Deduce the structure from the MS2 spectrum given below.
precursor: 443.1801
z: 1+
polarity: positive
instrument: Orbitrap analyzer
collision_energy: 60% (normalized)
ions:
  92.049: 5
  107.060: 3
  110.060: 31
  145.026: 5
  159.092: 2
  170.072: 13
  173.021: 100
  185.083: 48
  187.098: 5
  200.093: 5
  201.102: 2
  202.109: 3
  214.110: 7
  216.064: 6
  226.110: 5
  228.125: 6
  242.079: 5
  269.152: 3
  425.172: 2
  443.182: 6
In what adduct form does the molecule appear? [M+H]+. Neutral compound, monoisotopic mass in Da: 442.1729. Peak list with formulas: 185.083 C10H9N4+; 173.021 C8H4F3O+; 170.072 C10H8N3+. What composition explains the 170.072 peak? C10H8N3+. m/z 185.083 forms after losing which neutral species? C12H13F3N2O. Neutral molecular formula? C22H21F3N6O. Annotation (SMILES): Cc1cccc(Nc2ccc(N3CCN(C(=O)c4cccc(C(F)(F)F)c4)CC3)nn2)n1.
